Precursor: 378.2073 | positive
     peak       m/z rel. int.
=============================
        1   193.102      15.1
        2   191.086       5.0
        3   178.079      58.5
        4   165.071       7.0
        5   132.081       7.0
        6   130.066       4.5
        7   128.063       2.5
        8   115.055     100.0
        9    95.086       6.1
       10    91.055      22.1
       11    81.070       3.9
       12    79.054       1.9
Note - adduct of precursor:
[M+H]+
Neutral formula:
C24H27NO3
Identify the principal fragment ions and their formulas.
178.079 C14H10+, 115.055 C9H7+, 91.055 C7H7+
Loss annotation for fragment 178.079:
C10H18NO3
SMILES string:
C1(c2ccccc2)Cc2ccccc2CN1C(=O)CC1CCC(C(=O)O)CC1
Any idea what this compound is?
4-[2-oxo-2-(3-phenyl-1,2,3,4-tetrahydroisoquinolin-2-yl)ethyl]cyclohexane-1-carboxylic acid
Instrument:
Bruker timsTOF Pro 2
Energy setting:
60 eV
Collision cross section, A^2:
193.3
